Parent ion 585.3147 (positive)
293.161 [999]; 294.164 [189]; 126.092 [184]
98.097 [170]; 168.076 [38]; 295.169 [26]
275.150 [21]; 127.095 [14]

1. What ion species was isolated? [2M+H]+
2. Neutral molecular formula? C14H20N4O3
3. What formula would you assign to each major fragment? 293.161 C14H21N4O3+, 126.092 C7H12NO+, 98.097 C6H12N+
4. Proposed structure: C1CCNCC1(C)C(=O)Nc1cnc(OC)c(C(N)=O)c1
5. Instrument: Bruker timsTOF Pro 2
6. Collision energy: 40 eV
7. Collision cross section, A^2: 243.3
